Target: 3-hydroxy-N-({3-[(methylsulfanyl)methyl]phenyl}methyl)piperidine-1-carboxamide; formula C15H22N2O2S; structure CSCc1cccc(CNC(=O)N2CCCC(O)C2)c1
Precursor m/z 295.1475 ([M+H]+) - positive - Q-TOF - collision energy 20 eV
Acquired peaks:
82.066,5 = C5H8N+; 84.081,61 = C5H10N+; 100.076,33 = C5H10NO+; 102.092,100 = C5H12NO+; 105.070,14 = C8H9+; 120.081,3 = C8H10N+; 128.071,24 = C6H10NO2+; 143.082,4 = C6H11N2O2+; 146.061,5 = C9H8NO+; 151.058,63 = C9H11S+; 168.085,18 = C9H14NS+; 203.153,3 = C13H19N2+; 204.140,3; 229.135,4 = C14H17N2O+; 234.131,8; 247.145,65 = C14H19N2O2+; 252.142,8; 295.148,45 = C15H23N2O2S+
